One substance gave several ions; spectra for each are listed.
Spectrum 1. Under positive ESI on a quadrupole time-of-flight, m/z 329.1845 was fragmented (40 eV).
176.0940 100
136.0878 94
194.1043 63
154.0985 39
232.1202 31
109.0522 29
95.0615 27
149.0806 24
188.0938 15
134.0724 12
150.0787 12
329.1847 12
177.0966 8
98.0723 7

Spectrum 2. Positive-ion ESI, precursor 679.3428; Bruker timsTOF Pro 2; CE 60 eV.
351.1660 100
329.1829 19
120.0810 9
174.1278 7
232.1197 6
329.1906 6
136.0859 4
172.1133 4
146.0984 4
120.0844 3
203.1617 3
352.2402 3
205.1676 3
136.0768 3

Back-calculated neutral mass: 328.1772 from 329.1845 as [M+H]+, 328.1768 from 679.3428 as [2M+Na]+.
1. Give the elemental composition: C15H20N8O
2. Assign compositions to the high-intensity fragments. from the [M+H]+ precursor, 232.1202 C11H14N5O+; 194.1043 C8H12N5O+; 176.0940 C8H10N5+; 154.0985 C7H12N3O+; 136.0878 C7H10N3+
3. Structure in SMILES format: C1CN(c2cc(C)nc3ncnn23)CC(Cn2nc(C)nc2C)O1
